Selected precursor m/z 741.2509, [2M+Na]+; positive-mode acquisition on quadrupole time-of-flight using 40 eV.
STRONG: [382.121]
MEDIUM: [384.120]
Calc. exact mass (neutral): 359.1304
Formula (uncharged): C18H21N3O3S
Parent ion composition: C36H42N6NaO6S2+
